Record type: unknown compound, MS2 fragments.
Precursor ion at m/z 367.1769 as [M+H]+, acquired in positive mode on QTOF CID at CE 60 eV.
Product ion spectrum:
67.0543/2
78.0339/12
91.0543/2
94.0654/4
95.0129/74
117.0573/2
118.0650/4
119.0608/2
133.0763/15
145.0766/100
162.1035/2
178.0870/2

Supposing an [M+H]+ ion, M works out to 367.1769 - 1.0073 = 366.1696 Da.
Within 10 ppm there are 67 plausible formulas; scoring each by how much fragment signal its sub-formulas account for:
C13H22N10OS -0.7 ppm, 100%
C20H22N4O3 +1.2 ppm, 100%
C17H23FN4O4 -1.9 ppm, 100%
C10H20F2N10O3 +2.3 ppm, 100%
C18H27N2O4P -3.3 ppm, 100%
Result: C20H22N4O3 (+1.2 ppm, RDBE 12). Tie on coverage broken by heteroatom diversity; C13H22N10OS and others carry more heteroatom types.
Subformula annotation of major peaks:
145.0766 C9H9N2+, loss of C11H14N2O3
133.0763 C8H9N2+, loss of C12H14N2O3
95.0129 C5H3O2+, loss of C15H20N4O
94.0654 C6H8N+, loss of C14H15N3O3
78.0339 C5H4N+, loss of C15H19N3O3
Top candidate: 1-(furan-2-carbonyl)-N-(2-{imidazo[1,2-a]pyridin-2-yl}ethyl)piperidine-3-carboxamide, C20H22N4O3, SMILES c1ccn2cc(CCNC(=O)C3CCCN(C(=O)c4ccco4)C3)nc2c1
Note: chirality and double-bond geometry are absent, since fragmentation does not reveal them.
